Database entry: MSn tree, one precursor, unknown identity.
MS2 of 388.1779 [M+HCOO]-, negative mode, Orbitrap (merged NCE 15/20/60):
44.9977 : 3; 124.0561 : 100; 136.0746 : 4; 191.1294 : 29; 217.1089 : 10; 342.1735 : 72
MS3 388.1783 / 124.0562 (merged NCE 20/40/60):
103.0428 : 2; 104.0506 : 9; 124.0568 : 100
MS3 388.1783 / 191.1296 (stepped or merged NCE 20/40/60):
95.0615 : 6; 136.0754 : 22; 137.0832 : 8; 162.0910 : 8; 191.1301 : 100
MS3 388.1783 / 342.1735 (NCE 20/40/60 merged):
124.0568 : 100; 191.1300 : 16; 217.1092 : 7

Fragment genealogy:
C19H23FN5O3-, minus C12H16N4O3 gives C7H7FN-
C19H23FN5O3-, minus C9H8FNO3 gives C10H15N4-
C19H23FN5O3-, minus CH2O2 gives C18H21FN5O-
MolecularFormula:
C18H22FN5O
Output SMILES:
Cc1ccc(NC(=O)Nc2c(C)nc(N3CCCC3)nc2C)cc1F
